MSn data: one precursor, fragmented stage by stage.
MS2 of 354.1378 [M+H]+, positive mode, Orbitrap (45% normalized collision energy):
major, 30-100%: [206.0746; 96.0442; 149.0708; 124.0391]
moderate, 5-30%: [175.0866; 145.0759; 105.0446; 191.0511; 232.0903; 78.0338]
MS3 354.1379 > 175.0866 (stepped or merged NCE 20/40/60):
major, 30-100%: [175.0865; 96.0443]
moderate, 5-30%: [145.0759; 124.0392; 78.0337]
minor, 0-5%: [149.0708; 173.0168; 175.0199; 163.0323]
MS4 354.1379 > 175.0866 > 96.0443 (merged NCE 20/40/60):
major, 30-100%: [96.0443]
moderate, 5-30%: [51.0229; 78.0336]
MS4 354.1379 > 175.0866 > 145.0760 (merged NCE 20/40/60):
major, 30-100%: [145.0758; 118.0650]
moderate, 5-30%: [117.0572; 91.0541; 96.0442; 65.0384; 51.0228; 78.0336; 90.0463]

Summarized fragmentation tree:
C18H20N5OS+ -(C8H9N3S)-> C10H11N2O+ -(C5H5N)-> C5H6NO+
C18H20N5OS+ -(C8H9N3S)-> C10H11N2O+ -(CH2O)-> C9H9N2+
Predicted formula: C18H19N5OS. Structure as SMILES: CCc1cc2c(N3CCN(C(=O)c4ccccn4)CC3)ncnc2s1.
